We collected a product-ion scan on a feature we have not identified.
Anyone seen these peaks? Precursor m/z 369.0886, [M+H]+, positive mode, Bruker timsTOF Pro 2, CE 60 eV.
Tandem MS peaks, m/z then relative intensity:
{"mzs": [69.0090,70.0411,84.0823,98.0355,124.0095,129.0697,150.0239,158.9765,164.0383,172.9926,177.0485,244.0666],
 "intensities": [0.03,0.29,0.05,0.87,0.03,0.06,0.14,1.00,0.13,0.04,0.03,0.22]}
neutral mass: 368.0807
precursor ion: C16H19Cl2N4O2+
fragments: 158.9765 C7H5Cl2+, 98.0355 C3H4N3O+, 70.0411 C2H4N3+
diagnostic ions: 84.0823 = tetrahydropyridinium (piperidine type)
formula: C16H18Cl2N4O2
rdbe: 9
groups: amide; benzene ring; piperidine; aryl chloride
smiles: O=C(Cn1cn[nH]c1=O)N1CCC(Cc2cc(Cl)ccc2Cl)CC1
name: 4-(2-{4-[(2,5-dichlorophenyl)methyl]piperidin-1-yl}-2-oxoethyl)-4,5-dihydro-1H-1,2,4-triazol-5-one
